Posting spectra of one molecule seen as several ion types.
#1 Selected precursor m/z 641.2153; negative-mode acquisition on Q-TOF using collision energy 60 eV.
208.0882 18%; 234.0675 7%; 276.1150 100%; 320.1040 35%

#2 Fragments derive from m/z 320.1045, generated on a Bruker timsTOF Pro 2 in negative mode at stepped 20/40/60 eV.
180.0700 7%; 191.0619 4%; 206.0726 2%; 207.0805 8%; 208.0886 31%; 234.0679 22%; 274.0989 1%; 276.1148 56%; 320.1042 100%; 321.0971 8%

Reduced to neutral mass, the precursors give 321.1113 from 641.2153 as [2M-H]-; 321.1118 from 320.1045 as [M-H]-.
FORMULA	C18H15N3O3
FRAGMENTS	from the [2M-H]- precursor, 320.1040 C18H14N3O3-; 276.1150 C17H14N3O-; 234.0675 C14H8N3O-; 208.0882 C13H10N3-
SMILES	O=C(O)C1CC1C(=O)Nc1cccc(-c2nc3ccccc3[nH]2)c1
